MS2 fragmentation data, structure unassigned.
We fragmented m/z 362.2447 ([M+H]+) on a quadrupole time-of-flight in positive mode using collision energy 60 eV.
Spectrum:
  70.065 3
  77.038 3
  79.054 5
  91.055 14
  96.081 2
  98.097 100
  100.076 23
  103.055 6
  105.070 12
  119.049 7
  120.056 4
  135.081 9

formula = C20H31N3O3
smiles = COCc1ccc(CNC(=O)N2CCC(CN3CCOCC3)CC2)cc1
